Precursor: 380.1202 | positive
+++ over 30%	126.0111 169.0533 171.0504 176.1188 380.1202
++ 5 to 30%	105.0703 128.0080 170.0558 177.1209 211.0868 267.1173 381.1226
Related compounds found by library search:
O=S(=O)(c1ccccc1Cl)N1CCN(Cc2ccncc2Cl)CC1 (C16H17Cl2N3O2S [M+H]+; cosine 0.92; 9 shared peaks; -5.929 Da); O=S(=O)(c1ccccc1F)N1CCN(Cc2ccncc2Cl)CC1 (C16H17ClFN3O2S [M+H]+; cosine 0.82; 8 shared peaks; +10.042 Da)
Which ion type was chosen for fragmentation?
[M+H]+
Candidate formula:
C18H22ClN3O2S
Unsaturation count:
9
Functional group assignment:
tertiary amine; sulfonamide; benzene ring; pyridine; piperazine; aryl chloride
Translate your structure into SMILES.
C1CN(S(=O)(=O)c2ccc(C)cc2C)CCN1Cc1ccncc1Cl
Substance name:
1-[(3-chloropyridin-4-yl)methyl]-4-(2,4-dimethylbenzenesulfonyl)piperazine
Which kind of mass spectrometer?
Bruker timsTOF Pro 2
Collision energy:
stepped 20/40/60 eV
Collision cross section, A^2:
187.2
